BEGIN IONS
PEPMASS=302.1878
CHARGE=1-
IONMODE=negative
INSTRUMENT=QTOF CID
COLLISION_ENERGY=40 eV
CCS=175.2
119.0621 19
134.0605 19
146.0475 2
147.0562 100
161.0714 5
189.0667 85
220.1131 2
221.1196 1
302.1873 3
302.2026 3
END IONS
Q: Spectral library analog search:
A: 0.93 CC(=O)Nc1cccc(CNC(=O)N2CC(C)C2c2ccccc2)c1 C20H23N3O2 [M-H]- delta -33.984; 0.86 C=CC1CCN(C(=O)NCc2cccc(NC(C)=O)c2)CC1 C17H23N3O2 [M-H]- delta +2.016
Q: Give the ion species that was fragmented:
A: [M-H]-
Q: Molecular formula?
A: C17H25N3O2
Q: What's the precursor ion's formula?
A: C17H24N3O2-
Q: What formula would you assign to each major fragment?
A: 189.0667 C10H9N2O2-; 147.0562 C8H7N2O-; 119.0621 C7H7N2-
Q: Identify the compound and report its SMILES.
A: CC(=O)Nc1cccc(CNC(=O)N(C)CC2CCCC2)c1
